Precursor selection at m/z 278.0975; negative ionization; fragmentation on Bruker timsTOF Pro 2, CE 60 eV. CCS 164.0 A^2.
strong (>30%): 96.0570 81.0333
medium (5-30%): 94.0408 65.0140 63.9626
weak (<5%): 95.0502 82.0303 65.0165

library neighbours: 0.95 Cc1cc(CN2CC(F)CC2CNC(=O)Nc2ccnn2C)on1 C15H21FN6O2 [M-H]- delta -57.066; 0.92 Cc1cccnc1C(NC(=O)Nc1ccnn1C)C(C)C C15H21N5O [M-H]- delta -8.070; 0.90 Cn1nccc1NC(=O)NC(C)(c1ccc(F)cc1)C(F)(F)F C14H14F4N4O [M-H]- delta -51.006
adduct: [M-H]-
neutral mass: 279.1041
candidate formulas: C21H13N (-0.1 ppm), C13H17N3O2S (+2.3 ppm), C10H16ClF2N5 (-5.2 ppm); 24 CHNOPSFCl formulas within 10 ppm
formula: C13H17N3O2S
fragments: 96.0570 C4H6N3-, 94.0408 C4H4N3-, 63.9626 O2S-
smiles: CC(CS(=O)(=O)Nc1ccnn1C)c1ccccc1
